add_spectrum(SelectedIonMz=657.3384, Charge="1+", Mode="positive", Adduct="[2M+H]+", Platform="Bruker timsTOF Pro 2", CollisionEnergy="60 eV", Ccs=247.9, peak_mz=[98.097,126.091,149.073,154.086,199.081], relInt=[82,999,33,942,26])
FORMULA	C16H20N6O2
GROUPS	amide, lactam, benzene ring
SMILES	Cn1nnnc1-c1cccc(NC(=O)CN2CCCCCC2=O)c1
